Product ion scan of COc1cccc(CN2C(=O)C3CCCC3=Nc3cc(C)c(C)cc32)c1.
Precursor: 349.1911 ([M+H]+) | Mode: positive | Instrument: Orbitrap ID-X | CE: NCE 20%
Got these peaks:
Product m/z  rel_int
121.0648  20.4
187.1119  2.5
241.1337  6.2
283.1443  6.3
349.1912  100.0
